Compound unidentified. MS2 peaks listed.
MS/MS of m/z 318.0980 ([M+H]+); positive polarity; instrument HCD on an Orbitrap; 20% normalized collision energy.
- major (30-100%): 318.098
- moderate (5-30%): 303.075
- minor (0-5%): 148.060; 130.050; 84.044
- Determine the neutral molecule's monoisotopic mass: 317.0899
- Identify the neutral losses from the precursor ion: CH3 (a methyl radical) to 303.075
- From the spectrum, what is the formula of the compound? C16H15NO6
- Is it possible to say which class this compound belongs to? Benzoquinolines
- Which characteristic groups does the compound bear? phenol, methoxy, benzene ring, pyridine
- Which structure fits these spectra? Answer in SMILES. c1(O)cc(O)c(OC)c2c1c(=O)c1ccc(O)c(OC)c1n2C
- What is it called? buxifoliadine-H
- Most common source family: Rutaceae
